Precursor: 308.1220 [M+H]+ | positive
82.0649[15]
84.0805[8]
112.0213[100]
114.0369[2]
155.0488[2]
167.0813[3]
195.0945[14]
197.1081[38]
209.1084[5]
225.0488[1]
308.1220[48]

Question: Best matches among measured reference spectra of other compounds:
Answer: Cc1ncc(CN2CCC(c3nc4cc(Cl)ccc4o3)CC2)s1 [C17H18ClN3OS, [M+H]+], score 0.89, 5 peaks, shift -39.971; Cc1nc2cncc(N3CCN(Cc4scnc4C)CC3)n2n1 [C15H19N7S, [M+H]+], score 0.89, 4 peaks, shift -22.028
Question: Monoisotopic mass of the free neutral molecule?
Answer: 307.1155
Question: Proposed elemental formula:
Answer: C15H18FN3OS
Question: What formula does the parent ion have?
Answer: C15H19FN3OS+
Question: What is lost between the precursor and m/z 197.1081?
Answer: C5H5NS
Question: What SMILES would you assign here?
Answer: Cc1ncsc1CN1CCC(COc2ccc(F)cn2)C1
Question: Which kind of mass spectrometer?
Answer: Orbitrap ID-X
Question: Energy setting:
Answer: 20% (normalized)
